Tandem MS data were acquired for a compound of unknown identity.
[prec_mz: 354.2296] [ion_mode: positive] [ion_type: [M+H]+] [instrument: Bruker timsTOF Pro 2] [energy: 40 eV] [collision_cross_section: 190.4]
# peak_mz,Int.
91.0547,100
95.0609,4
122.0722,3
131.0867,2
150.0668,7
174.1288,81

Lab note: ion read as [M+H]+, so M = 354.2296 - 1.0073 = 353.2223 Da.
Elemental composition C20H27N5O (+2.2 ppm, RDBE 10), picked from 22 formulas within 10 ppm.
Taking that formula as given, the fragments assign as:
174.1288 C12H16N+, loss of C8H12N4O
150.0668 C7H8N3O+, loss of C13H20N2
91.0547 C7H7+, loss of C13H21N5O; benzyl/tropylium
On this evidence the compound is N-(1-benzylpiperidin-3-yl)-5-(dimethylamino)-N-methylpyrazine-2-carboxamide (C20H27N5O), SMILES CN(C)c1cnc(C(=O)N(C)C2CCCN(Cc3ccccc3)C2)cn1.
